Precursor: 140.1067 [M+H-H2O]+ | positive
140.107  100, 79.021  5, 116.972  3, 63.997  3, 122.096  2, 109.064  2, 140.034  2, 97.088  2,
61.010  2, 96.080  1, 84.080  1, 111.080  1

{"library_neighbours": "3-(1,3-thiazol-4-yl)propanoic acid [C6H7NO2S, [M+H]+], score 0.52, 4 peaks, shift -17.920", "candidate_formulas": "C8H15NO2 (-1.8 ppm)", "formula": "C8H15NO2", "smiles": "CN1CCCC1CCC(=O)O", "name": "3-(1-methylpyrrolidin-2-yl)propanoic acid", "instrument": "Orbitrap ID-X", "collision_energy": "20% (normalized)"}
